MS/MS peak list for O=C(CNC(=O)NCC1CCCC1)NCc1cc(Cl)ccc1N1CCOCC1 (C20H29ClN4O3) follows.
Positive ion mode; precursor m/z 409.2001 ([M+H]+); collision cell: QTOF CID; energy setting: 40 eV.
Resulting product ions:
m/z 87.055; 4 | 180.058; 5 | 182.073; 5 | 183.113; 3 | 198.068; 29 | 210.068; 100 | 284.116; 6
Ion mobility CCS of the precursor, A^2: 196.1
